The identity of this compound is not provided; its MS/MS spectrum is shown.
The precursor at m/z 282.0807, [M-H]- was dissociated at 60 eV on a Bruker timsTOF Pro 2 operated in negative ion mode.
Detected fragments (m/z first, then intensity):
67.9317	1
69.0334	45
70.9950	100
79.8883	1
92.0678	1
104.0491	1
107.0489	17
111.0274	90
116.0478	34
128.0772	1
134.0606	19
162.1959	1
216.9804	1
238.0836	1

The [M-H]- assignment implies a neutral mass of 282.0807 + 1.0073 = 283.0880 Da.
Elemental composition C13H17NO4S (+0.5 ppm, RDBE 6), picked from 28 formulas within 10 ppm.
Product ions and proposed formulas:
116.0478 C5H8O3-, loss of C8H8NOS
111.0274 C6H7S-, loss of C7H9NO4
69.0334 C4H5O-, loss of C9H11NO3S
Structural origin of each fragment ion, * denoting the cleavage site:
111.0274 *c1csc(C)c1C
The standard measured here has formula C13H17NO4S and structure Cc1scc(C(=O)N2CCC(O)(C(=O)O)CC2)c1C.
